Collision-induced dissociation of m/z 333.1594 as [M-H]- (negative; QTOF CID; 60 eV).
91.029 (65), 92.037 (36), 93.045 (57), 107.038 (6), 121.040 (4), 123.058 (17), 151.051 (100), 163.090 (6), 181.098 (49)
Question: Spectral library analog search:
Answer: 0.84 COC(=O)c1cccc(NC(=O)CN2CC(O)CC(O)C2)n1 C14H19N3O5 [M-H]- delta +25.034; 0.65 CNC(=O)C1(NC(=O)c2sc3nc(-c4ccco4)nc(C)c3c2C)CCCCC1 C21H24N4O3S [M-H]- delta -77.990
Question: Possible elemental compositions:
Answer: C21H22N2O2 (-4.3 ppm), C13H24ClFN6O (-5.2 ppm), C16H22N4O4 (+7.7 ppm); 37 CHNOPSFCl formulas within 10 ppm
Question: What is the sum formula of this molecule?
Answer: C16H22N4O4
Question: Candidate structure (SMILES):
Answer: COC(=O)c1cccc(NC(=O)CNC2(C(N)=O)CCCCC2)n1
